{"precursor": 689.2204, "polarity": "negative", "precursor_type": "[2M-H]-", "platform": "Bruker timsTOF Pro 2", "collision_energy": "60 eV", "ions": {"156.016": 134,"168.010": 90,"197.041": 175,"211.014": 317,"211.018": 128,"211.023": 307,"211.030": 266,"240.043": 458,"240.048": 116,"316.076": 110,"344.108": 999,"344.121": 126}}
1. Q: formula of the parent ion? C34H37N6O6S2-
2. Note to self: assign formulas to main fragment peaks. 316.076 C15H14N3O3S-; 240.043 C9H10N3O3S-; 211.018 C8H7N2O3S-
3. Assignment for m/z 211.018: C8H7N2O3S-
4. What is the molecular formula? C17H19N3O3S
5. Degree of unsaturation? 10
6. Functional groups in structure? sulfonamide, urea, benzene ring
7. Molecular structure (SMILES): NS(=O)(=O)c1ccc(CNC(=O)N2CCC2c2ccccc2)cc1
